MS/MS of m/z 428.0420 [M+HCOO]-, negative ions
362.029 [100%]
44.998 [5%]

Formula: C17H12F3NO4S
Smiles: CS(=O)(=O)c1ccc(Oc2cc(F)cc(C#N)c2)c2c1C(O)C(F)(F)C2
Instrument: Orbitrap ID-X
Collision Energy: NCE 20%
